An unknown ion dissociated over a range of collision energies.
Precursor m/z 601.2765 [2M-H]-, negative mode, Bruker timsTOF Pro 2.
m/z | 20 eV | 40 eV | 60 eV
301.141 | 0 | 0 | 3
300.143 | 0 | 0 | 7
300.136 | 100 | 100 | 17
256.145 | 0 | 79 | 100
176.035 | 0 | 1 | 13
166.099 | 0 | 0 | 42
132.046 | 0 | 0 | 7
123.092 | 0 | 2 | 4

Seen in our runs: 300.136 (C16H18N3O3-) tops the low-energy scan, 256.145 (C15H18N3O-) tops the high-energy scan.
Question: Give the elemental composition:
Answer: C16H19N3O3
Question: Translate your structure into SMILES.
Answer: c1cc(C)c(C(=O)O)cc1NC(=O)c1cc(C(C)C)nn1C
